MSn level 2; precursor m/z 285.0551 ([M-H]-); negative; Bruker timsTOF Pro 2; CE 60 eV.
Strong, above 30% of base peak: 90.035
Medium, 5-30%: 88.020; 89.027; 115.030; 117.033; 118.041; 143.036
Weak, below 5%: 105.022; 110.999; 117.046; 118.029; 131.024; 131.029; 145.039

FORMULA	C14H11ClN4O
SMILES	O=C(NCc1ccc(Cl)cc1)c1cccc2nn[nH]c12
